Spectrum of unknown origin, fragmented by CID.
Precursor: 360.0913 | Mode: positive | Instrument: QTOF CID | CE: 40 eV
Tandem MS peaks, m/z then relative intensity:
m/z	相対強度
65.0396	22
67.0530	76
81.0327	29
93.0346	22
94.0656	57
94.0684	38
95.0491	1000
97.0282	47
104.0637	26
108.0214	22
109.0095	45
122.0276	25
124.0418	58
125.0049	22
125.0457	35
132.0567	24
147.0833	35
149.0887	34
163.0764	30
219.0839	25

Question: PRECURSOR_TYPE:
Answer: [M+H-NH3]+
Question: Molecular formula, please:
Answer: C18H20N2O5S
Question: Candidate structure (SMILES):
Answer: NC(=O)C1CCCC1NC(=O)c1ccc(CS(=O)(=O)c2ccccc2)o1
